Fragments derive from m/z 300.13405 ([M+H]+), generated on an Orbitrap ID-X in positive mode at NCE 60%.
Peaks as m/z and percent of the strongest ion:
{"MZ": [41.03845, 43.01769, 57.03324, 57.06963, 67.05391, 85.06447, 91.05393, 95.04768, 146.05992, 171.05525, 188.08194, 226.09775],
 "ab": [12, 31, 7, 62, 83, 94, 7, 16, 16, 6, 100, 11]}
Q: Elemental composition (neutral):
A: C16H17N3O3
Q: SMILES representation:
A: O=C(Nc1ncc(Oc2ccccc2)cn1)C1CCCCO1
